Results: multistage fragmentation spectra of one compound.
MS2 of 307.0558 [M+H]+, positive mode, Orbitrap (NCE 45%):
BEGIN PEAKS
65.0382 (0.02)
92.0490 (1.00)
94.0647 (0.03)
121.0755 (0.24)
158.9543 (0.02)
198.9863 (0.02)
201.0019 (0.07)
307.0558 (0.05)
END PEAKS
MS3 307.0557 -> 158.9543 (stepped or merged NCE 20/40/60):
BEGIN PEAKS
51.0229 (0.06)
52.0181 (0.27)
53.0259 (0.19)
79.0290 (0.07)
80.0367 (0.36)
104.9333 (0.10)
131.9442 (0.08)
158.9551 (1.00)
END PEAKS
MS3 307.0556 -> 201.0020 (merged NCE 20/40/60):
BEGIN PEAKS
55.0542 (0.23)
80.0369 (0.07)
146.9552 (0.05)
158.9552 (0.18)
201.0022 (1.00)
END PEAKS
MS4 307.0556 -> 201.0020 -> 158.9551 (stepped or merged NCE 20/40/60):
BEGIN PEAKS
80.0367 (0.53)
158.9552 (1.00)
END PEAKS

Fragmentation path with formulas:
C13H16BrN4+ -(C9H12N2)-> C4H4BrN2+
C13H16BrN4+ -(C6H6N2)-> C7H10BrN2+ -(C3H6)-> C4H4BrN2+
Formula	C13H15BrN4
Smiles	Brc1cnn(CC2CN(Cc3cccnc3)C2)c1
